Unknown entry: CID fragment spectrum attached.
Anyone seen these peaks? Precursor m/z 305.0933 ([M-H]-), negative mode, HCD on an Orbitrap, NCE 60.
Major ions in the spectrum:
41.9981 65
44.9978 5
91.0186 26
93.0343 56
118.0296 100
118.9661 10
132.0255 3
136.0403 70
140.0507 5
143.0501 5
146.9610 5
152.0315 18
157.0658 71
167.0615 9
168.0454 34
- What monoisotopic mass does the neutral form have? 306.1004
- Fragmentation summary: 136.0403 C7H6NO2-; 118.0296 C7H4NO-; 41.9981 CNO-
- Molecular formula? C18H14N2O3
- Determine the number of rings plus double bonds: 13
- Is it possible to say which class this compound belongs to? Benzenoids > Naphthalenes > Naphthols and derivatives
- Molecular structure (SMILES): O=C(NN=Cc1c(O)ccc2ccccc12)c1ccccc1O
- Compound: HNASH
